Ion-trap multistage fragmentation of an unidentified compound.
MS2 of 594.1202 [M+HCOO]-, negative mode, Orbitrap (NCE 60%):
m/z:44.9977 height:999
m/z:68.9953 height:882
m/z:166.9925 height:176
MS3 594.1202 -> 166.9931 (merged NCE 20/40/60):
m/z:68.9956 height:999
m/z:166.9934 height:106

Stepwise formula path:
C25H22F6NO9- -(C22H21NO8)-> C3HF6O-
- What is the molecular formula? C24H21F6NO7
- Which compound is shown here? KML-29
- Structural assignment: c12ccc(C(O)(c3ccc4c(c3)OCO4)C3CCN(C(=O)OC(C(F)(F)F)C(F)(F)F)CC3)cc1OCO2
